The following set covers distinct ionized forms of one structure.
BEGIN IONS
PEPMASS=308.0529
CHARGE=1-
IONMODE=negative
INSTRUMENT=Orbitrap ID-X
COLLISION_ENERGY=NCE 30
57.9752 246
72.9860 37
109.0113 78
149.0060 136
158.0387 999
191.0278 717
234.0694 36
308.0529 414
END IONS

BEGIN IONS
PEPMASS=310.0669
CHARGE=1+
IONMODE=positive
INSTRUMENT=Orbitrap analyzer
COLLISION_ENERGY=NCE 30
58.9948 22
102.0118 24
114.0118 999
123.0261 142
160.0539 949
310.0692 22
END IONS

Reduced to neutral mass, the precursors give 309.0602 from 308.0529 as [M-H]-; 309.0596 from 310.0669 as [M+H]+.
Question: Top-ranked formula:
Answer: C13H15N3O2S2
Question: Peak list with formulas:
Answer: from the [M+H]+ precursor, 160.0539 C5H10N3OS+; 123.0261 C7H7S+; 114.0118 C3H4N3S+
Question: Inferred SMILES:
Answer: CCOCc1nnc(NC(=O)CSc2ccccc2)s1
